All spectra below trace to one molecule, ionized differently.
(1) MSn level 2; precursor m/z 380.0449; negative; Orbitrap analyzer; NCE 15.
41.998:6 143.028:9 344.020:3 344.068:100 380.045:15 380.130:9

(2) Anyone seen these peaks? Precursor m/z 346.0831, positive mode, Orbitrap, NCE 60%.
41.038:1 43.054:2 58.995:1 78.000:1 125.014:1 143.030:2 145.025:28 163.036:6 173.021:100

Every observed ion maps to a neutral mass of 345.0755 from 380.0449 as [M+Cl]-; 345.0758 from 346.0831 as [M+H]+.
{"formula": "C14H14F3N3O2S", "fragments": "from the [M+Cl]- precursor, 344.068 C14H13F3N3O2S-, 41.998 CNO-", "smiles": "CCCSc1nnc(CNC(=O)c2cccc(C(F)(F)F)c2)o1"}
